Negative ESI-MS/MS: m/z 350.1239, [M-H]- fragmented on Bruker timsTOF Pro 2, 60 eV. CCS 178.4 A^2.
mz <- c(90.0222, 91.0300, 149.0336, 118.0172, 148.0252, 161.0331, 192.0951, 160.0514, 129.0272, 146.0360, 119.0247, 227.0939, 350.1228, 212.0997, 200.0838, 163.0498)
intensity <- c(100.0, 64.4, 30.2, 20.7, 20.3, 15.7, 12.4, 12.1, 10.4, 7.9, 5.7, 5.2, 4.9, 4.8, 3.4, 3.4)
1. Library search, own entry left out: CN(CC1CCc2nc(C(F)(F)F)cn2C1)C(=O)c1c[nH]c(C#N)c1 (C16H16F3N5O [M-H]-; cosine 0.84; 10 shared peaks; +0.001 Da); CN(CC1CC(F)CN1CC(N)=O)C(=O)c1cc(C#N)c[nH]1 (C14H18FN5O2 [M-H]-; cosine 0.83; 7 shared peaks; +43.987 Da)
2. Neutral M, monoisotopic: 351.1307
3. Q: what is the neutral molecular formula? C16H16F3N5O
4. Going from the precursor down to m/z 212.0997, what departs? C6H3FN2O
5. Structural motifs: amide, nitrile, piperidine, imidazole, trifluoromethyl
6. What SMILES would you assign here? Cn1cc(C(F)(F)F)nc1C1CCCN(C(=O)c2c[nH]c(C#N)c2)C1
